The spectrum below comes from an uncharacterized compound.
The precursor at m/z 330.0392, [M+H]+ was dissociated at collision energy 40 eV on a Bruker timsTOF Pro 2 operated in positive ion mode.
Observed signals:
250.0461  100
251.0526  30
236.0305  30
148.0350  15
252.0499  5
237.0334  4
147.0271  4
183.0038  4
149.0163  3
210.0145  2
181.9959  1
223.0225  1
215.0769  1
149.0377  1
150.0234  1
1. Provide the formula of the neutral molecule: C14H16ClNO2S2
2. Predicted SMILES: Cc1sc(C(C)(C)S(C)(=O)=O)nc1-c1ccc(Cl)cc1
